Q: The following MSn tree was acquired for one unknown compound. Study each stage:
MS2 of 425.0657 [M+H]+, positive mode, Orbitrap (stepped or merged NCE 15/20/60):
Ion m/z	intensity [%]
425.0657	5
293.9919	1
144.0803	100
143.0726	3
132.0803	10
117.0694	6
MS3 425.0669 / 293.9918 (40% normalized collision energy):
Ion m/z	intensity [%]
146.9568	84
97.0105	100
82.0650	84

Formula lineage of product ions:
C18H21N2O4S3+, minus C9H9N gives C9H12NO4S3+
Formula: C18H20N2O4S3
Smiles: O=S1(=O)CC(NCCc2c[nH]c3ccccc23)C(S(=O)(=O)c2cccs2)C1
